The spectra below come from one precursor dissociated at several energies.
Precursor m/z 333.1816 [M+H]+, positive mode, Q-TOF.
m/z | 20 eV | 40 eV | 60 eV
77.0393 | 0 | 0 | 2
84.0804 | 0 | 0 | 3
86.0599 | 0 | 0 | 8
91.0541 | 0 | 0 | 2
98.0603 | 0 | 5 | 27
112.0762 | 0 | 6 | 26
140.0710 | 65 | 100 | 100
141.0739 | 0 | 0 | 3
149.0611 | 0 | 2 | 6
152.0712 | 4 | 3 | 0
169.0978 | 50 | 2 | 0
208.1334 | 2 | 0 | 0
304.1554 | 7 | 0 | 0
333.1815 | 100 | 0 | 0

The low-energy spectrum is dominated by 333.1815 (C18H25N2O4+), the high-energy spectrum by 140.0710 (C7H10NO2+).
Major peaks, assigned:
169.0978 C8H13N2O2+, 140.0710 C7H10NO2+, 112.0762 C6H10NO+, 98.0603 C5H8NO+
Neutral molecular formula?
C18H24N2O4
Putative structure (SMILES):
CC1(C)Cc2cccc(OCCNC(=O)C3CCC(=O)NC3)c2O1
